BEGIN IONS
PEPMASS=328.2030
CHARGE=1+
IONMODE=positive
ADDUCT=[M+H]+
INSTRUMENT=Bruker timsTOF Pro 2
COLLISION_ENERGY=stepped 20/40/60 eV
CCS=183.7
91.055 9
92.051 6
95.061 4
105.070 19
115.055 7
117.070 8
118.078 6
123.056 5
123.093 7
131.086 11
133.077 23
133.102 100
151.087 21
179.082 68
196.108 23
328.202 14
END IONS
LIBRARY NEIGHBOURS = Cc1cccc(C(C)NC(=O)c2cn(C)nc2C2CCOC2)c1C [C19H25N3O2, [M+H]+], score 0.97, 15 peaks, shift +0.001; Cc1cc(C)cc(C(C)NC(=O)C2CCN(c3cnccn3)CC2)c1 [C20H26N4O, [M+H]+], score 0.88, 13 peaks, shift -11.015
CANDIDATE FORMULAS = C19H25N3O2 (+3.2 ppm), C16H29ClF3N (+5.1 ppm), C12H30FN5S2 (+9.3 ppm); 27 CHNOPSFCl formulas within 10 ppm
FORMULA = C19H25N3O2
DIAGNOSTIC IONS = 91.055 = benzyl/tropylium
GROUPS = amide, benzene ring, pyrazole
SMILES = Cc1cc(C)cc(C(C)NC(=O)c2cn(C)nc2C2CCOC2)c1
NAME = N-[1-(3,5-dimethylphenyl)ethyl]-1-methyl-3-(oxolan-3-yl)-1H-pyrazole-4-carboxamide
